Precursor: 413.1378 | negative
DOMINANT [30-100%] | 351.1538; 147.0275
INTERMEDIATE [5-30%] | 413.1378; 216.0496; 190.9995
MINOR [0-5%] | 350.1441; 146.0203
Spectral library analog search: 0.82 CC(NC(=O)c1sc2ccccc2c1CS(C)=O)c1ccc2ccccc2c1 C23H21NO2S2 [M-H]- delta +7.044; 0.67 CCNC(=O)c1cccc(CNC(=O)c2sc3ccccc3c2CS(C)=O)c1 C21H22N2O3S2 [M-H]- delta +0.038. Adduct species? [M-H]-. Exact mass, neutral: 414.1436. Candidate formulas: C22H26N2O2S2 (+3.6 ppm), C16H31O8PS (-6.4 ppm), C16H23FN6O4S (-8.4 ppm); 179 CHNOPSFCl formulas within 10 ppm. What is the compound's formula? C22H26N2O2S2. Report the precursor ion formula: C22H25N2O2S2-. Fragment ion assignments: 351.1538 C21H23N2OS-, 190.9995 C10H7S2-, 147.0275 C9H7S-. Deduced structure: c1(CS(C)=O)c(C(=O)NCCN(CC)c2ccccc2C)sc2ccccc12. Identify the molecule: N-{2-[ethyl(2-methylphenyl)amino]ethyl}-3-(methanesulfinylmethyl)-1-benzothiophene-2-carboxamide. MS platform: Bruker timsTOF Pro 2. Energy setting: 20 eV. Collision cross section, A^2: 204.0.
